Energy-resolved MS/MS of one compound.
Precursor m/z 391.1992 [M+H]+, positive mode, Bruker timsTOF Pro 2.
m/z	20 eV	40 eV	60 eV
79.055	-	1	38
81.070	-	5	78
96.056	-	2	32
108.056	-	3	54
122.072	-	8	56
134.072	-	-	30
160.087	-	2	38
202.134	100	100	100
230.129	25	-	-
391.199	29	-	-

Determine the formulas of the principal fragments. 230.129 C13H16N3O+, 202.134 C12H16N3+, 160.087 C9H10N3+, 134.072 C7H8N3+, 122.072 C6H8N3+, 108.056 C5H6N3+, 96.056 C4H6N3+, 81.070 C6H9+. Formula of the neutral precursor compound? C20H22N8O. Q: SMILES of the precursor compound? O=C(Nc1cnn(-c2ncccn2)c1)C1CC2CCCCC2N1c1ncccn1. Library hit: 1-(pyrimidin-2-yl)-N-[1-(pyrimidin-2-yl)-1H-pyrazol-4-yl]-octahydro-1H-indole-2-carboxamide.
